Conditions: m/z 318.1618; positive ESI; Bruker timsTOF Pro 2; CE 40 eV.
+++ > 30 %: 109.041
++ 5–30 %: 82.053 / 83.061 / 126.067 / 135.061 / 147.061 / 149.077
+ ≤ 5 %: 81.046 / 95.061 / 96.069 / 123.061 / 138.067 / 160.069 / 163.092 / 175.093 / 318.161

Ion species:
[M+H]+
Give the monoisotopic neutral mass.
317.1540
Molecular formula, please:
C17H20FN3O2
Which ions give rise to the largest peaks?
149.077 C10H10F+; 147.061 C10H8F+; 135.061 C9H8F+; 83.061 C4H7N2+; 82.053 C4H6N2+
Compound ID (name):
N-{[4-(4-fluorophenyl)oxan-4-yl]methyl}-1-methyl-1H-pyrazole-5-carboxamide
Give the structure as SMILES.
c1(F)ccc(C2(CNC(=O)c3ccnn3C)CCOCC2)cc1
